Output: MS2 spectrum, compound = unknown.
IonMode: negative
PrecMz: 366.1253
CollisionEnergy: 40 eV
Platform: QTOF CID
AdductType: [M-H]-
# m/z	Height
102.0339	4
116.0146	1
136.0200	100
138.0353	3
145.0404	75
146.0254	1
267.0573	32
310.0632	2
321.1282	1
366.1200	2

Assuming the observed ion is [M-H]-, M is 366.1253 + 1.0073 = 367.1326 Da.
Of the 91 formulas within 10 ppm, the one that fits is C20H18FN3O3 (-1.8 ppm, RDBE 13).
Main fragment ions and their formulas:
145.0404 C8H5N2O-, loss of C12H12FNO2
136.0200 C7H3FNO-, loss of C13H14N2O2
102.0339 C7H4N-, loss of C13H13FN2O3
Bond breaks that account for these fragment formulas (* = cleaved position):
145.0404 *c1n[nH]c(=O)c2ccccc12
Compound: N-(7-fluoro-2,2-dimethyl-3,4-dihydro-2H-1-benzopyran-4-yl)-4-oxo-3,4-dihydrophthalazine-1-carboxamide. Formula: C20H18FN3O3. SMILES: c1ccc2c(C(=O)NC3CC(C)(C)Oc4cc(F)ccc43)n[nH]c(=O)c2c1.
